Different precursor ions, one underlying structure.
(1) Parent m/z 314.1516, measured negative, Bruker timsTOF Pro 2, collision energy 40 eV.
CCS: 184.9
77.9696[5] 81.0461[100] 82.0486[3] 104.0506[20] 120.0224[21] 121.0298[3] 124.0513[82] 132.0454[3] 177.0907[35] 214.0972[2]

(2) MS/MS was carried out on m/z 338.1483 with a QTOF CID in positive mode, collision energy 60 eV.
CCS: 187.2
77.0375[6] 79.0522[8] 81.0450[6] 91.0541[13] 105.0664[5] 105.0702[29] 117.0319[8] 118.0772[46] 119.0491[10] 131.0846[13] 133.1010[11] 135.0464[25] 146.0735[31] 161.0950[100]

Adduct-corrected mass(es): 315.1589 from 314.1516 as [M-H]-, 315.1591 from 338.1483 as [M+Na]+.
1. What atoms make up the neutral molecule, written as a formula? C17H21N3O3
2. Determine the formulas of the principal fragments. from the [M+Na]+ precursor, 161.0950 C11H13O+; 133.1010 C10H13+; 131.0846 C10H11+; 118.0772 C9H10+; 91.0541 C7H7+
3. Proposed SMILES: Cn1nccc1C(=O)NCc1cccc(C(=O)OC(C)(C)C)c1
